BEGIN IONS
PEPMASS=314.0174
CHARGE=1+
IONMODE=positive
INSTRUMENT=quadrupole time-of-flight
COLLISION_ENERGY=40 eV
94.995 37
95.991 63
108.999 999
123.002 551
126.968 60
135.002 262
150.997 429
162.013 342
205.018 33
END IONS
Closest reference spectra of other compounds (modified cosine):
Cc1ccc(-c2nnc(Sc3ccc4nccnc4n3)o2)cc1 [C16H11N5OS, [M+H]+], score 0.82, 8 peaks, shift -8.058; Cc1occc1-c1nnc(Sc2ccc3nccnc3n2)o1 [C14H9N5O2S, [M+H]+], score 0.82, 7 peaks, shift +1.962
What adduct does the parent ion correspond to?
[M+H]+
Possible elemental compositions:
C13H13ClNO2PS (+2.6 ppm), C13H7N5OS2 (+2.9 ppm), C11H11Cl2F2NO3 (+5.5 ppm), C15H8ClN3OS (+7.9 ppm), C10H3N9O2S (-9.3 ppm); 75 CHNOPSFCl formulas within 10 ppm
Give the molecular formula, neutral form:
C13H7N5OS2
Which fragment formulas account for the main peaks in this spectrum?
162.013 C7H4N3S+; 150.997 C6H3N2OS+; 135.002 C6H3N2S+; 123.002 C5H3N2S+
Annotated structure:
c1csc(-c2nnc(Sc3ccc4nccnc4n3)o2)c1
